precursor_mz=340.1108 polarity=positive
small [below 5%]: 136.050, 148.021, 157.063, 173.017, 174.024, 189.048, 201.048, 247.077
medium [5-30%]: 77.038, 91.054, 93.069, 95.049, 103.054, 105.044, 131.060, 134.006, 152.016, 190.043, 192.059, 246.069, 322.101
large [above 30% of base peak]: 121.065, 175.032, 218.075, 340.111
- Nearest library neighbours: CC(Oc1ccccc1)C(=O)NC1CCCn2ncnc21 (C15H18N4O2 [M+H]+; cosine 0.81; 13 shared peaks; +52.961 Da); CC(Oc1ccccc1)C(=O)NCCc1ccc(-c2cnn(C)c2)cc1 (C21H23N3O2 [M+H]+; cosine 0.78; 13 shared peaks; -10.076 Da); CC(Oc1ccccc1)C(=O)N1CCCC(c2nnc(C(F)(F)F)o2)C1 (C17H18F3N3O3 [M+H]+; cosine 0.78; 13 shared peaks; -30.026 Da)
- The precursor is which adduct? [M+H]+
- Formula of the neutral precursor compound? C18H17N3O2S
- Can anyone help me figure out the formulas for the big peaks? 246.069 C12H12N3OS+; 218.075 C11H12N3S+; 192.059 C9H10N3S+; 175.032 C9H7N2S+; 121.065 C8H9O+; 95.049 C6H7O+; 93.069 C7H9+; 77.038 C6H5+
- Which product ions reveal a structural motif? 77.038 = phenyl
- Connectivity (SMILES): c1cccc(OC(C)C(=O)NCc2nccnc2-c2ccsc2)c1
- Instrument: Orbitrap ID-X
- Collision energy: stepped or merged NCE 20/30/60
